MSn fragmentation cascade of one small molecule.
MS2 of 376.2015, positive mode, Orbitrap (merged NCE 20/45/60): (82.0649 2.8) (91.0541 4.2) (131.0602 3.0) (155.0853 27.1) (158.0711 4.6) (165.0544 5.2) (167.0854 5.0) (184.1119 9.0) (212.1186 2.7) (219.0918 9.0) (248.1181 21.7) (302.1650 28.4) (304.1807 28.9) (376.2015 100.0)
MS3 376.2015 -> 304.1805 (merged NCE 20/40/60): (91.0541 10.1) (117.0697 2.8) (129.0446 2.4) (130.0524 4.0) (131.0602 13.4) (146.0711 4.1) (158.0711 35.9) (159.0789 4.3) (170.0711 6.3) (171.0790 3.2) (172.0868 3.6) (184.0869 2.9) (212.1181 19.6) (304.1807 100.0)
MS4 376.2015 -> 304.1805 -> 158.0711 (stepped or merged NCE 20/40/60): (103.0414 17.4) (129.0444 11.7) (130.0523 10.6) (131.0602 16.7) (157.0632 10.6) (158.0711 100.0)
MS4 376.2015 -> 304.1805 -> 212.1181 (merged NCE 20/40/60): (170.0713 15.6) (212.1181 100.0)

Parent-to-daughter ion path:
C23H26N3O2+ -(C3H4O2)-> C20H22N3+ -(C11H14)-> C9H8N3+
C23H26N3O2+ -(C3H4O2)-> C20H22N3+ -(C7H8)-> C13H14N3+
{"adduct": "[M+H]+", "formula": "C23H25N3O2", "smiles": "CCOC(=O)c1nc(N2CCC(Cc3ccccc3)CC2)c2ccccc2n1"}
